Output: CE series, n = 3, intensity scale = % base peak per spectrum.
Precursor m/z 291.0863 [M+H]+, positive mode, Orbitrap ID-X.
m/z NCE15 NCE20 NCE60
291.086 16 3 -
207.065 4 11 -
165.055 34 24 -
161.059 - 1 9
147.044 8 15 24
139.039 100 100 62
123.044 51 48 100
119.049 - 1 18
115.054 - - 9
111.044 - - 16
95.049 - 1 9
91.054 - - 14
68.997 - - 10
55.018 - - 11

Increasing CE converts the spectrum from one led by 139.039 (C7H7O3+) to one led by 123.044 (C7H7O2+).
Fragments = 165.055 C9H9O3+; 147.044 C9H7O2+; 139.039 C7H7O3+; 123.044 C7H7O2+; 119.049 C8H7O+; 111.044 C6H7O2+; 91.054 C7H7+; 55.018 C3H3O+
Formula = C15H14O6
Class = Phenylpropanoids and polyketides > Flavonoids > Flavans
Np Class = Shikimates and Phenylpropanoids > Flavonoids > Flavan-3-ols
Smiles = Oc1cc(O)c2c(c1)OC(c1ccc(O)c(O)c1)C(O)C2
Name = (+)-catechin
